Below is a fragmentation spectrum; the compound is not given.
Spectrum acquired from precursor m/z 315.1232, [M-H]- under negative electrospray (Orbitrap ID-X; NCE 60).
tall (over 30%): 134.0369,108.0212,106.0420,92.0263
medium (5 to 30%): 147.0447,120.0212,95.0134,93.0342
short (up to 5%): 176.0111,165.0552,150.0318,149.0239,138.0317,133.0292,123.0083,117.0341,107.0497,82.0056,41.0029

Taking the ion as [M-H]-, the neutral mass is 315.1232 + 1.0073 = 316.1305 Da.
Considering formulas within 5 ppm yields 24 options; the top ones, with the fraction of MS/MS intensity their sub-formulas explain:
C13H21ClN4O3 +0.8 ppm, 100%
C12H21N4O4P +1.4 ppm, 100%
C18H20O5 -1.9 ppm, 100%
C11H17FN6O4 +3.0 ppm, 100%
Fragment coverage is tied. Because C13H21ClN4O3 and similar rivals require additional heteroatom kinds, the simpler C18H20O5 is chosen (-1.9 ppm; RDBE 9).
Annotated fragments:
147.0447 C9H7O2-, loss of C9H12O3
134.0369 C8H6O2-, loss of C10H13O3
120.0212 C7H4O2-, loss of C11H15O3
106.0420 C7H6O-, loss of C11H13O4
92.0263 C6H4O-, loss of C12H15O4
The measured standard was Loureirin B (C18H20O5), SMILES COc1cc(OC)c(CCC(=O)c2ccc(O)cc2)c(OC)c1.
Classify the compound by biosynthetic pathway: Shikimates and Phenylpropanoids; Flavonoids
